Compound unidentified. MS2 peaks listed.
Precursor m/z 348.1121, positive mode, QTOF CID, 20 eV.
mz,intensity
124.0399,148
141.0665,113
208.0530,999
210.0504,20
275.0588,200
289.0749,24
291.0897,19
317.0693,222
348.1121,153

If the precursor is [M+H]+, then M = 348.1121 - 1.0073 = 347.1048 Da.
Mass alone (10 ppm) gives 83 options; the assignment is C17H18ClN3O3, error +3.3 ppm, RDBE 10.
The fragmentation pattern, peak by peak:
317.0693 C16H14ClN2O3+, loss of methylamine (CH5N)
275.0588 C14H12ClN2O2+, loss of C3H7NO
208.0530 C11H11ClNO+, loss of C6H8N2O2
141.0665 C6H9N2O2+, loss of C11H10ClNO
124.0399 C6H6NO2+, loss of C11H13ClN2O
Rough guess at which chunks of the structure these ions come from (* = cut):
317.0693 *C(=O)CC(NC(=O)c1nc(C)oc1C)C(*)c1ccc(Cl)cc1
275.0588 *C(NC(=O)c1nc(C)oc1C)C(*)c1ccc(Cl)cc1
208.0530 *C1CC(=O)N(C)C1c1ccc(Cl)cc1
141.0665 *NC(=O)c1nc(C)oc1C
Structure: Cc1nc(C(=O)NC2CC(=O)N(C)C2c2ccc(Cl)cc2)c(C)o1 (C17H18ClN3O3).
